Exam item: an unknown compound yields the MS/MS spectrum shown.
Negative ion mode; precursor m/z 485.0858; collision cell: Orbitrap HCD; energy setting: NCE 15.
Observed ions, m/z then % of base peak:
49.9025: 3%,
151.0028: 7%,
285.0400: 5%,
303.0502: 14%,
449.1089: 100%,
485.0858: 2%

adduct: [M+Cl]-
neutral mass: 450.1162
precursor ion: C21H22ClO11-
fragments: 449.1089 C21H21O11-; 303.0502 C15H11O7-; 285.0400 C15H9O6-
neutral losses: ClH (hydrogen chloride) to 449.1089
formula: C21H22O11
rdbe: 11
class: Flavonoid glycosides
np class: Shikimates and Phenylpropanoids / Flavonoids / Dihydroflavonols
groups: ketone; phenol; alcohol; glycoside; benzene ring
smiles: CC1OC(OC2C(=O)c3c(O)cc(O)cc3OC2c2ccc(O)c(O)c2)C(O)C(O)C1O
